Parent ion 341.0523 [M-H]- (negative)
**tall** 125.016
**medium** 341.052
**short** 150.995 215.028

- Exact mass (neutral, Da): 342.0594
- Proposed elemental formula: C18H15ClN2OS
- Loss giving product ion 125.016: C11H8N2OS
- Resolved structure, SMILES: Cc1nc(-c2cccc(NC(=O)Cc3ccc(Cl)cc3)c2)cs1
- Instrument: Orbitrap ID-X
- Collision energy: NCE 20
